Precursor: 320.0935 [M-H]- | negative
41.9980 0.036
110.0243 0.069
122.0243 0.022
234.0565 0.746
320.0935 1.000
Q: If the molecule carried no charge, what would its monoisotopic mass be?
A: 321.1013
Q: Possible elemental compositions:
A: C8H20FN3O7S (+0.6 ppm), C16H16FNO5 (-1.5 ppm), C9H13F2N7O4 (+3.3 ppm), C9H16FN7O3S (-3.6 ppm), C7H15F4N7OS (+4.0 ppm); 26 CHNOPSFCl formulas within 5 ppm
Q: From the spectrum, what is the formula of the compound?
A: C16H16FNO5
Q: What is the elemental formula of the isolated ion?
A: C16H15FNO5-
Q: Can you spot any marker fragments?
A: 41.9980 = cyanate
Q: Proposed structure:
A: C(=O)(O)CC(C)NC(=O)c1ccc(COc2ccc(F)cc2)o1
Q: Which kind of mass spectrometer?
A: Orbitrap ID-X
Q: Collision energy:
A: 20% (normalized)
